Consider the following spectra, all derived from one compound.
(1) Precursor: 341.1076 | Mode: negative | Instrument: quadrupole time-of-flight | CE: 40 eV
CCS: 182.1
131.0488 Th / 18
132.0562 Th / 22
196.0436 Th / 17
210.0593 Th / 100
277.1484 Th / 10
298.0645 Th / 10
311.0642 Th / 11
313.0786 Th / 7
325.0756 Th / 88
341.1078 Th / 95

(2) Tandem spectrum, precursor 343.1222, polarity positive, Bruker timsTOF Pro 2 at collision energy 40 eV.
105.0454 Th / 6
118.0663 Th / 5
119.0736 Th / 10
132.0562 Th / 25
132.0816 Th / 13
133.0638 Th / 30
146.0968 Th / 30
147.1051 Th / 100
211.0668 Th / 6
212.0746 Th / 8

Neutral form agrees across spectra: 342.1149 from 341.1076 as [M-H]-, 342.1149 from 343.1222 as [M+H]+.
{"formula": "C17H18N4O2S", "fragments": "from the [M+H]+ precursor, 147.1051 C10H13N+, 146.0968 C10H12N+, 132.0816 C9H10N+, 132.0562 C7H6N3+, 119.0736 C8H9N+", "smiles": "CN1CCCc2ccc(S(=O)(=O)Nc3ccc4[nH]ncc4c3)cc21"}
